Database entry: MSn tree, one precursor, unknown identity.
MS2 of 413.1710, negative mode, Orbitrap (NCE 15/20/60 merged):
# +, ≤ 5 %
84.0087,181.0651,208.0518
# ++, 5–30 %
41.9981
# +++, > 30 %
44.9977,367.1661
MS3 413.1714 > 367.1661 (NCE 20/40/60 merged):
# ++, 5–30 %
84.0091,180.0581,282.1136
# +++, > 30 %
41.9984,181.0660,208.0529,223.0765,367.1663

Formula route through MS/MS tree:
C22H25N2O6- -(CH2O2)-> C21H23N2O4-
adduct: [M+HCOO]-
formula: C21H24N2O4
smiles: COc1ccc(-c2ccccc2C)c(C(=O)N2CC(O)C(CC(N)=O)C2)c1
